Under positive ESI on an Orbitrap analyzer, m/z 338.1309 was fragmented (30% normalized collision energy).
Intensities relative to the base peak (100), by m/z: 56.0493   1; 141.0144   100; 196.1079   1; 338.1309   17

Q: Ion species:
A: [M+H]+
Q: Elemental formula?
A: C16H17F2N3O3
Q: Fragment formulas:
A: 141.0144 C7H3F2O+
Q: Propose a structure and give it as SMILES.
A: CN1C(=O)N(C)C2(CCN(C(=O)c3c(F)cccc3F)CC2)C1=O
